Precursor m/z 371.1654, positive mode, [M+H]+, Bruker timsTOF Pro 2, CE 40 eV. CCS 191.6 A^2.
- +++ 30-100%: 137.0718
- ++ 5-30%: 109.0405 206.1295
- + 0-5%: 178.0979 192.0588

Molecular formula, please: C18H22N6OS. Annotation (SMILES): CCn1cc(C(=O)N2CCN(c3ncnc4sc(C)cc34)CC2)c(C)n1.
